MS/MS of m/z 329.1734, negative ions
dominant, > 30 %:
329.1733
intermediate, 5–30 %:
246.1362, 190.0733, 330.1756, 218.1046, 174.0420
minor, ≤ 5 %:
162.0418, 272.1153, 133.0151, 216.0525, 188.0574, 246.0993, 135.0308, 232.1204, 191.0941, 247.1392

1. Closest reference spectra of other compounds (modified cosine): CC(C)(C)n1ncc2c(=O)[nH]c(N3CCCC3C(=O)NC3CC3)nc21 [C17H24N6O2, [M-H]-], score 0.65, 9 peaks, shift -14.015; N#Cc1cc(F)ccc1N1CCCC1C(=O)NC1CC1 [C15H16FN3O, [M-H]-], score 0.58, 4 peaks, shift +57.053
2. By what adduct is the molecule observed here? [M-H]-
3. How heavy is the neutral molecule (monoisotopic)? 330.1804
4. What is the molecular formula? C16H22N6O2
5. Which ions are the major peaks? 246.1362 C12H16N5O-, 218.1046 C10H12N5O-, 190.0733 C8H8N5O-
6. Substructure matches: lactam, piperazine, pyrazole, pyrimidine
7. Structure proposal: CC(C)(C)n1ncc2c(=O)[nH]c(N3CCN(C4CC4)C(=O)C3)nc21
8. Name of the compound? 4-{1-tert-butyl-4-oxo-1H,4H,5H-pyrazolo[3,4-d]pyrimidin-6-yl}-1-cyclopropylpiperazin-2-one
9. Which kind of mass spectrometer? Bruker timsTOF Pro 2
10. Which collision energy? 20/40/60 eV combined
11. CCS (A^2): 254.1
